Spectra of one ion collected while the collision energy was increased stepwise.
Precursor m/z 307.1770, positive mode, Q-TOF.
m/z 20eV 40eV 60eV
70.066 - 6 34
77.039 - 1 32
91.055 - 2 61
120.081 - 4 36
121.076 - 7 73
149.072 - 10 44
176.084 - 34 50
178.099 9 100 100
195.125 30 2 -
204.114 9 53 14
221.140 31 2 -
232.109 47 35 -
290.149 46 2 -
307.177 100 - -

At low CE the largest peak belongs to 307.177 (C15H23N4O3+); by high CE, 178.099 (C9H12N3O+) is largest.
How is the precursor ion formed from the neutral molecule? [M+H]+. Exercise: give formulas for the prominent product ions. 290.149 C15H20N3O3+; 232.109 C12H14N3O2+; 221.140 C11H17N4O+; 204.114 C11H14N3O+; 195.125 C9H15N4O+; 178.099 C9H12N3O+; 176.084 C9H10N3O+; 149.072 C8H9N2O+. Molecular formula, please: C15H22N4O3. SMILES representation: C1CCC(c2cc(C(N)=O)[nH]n2)CN1C(=O)C(C)OCC=C.
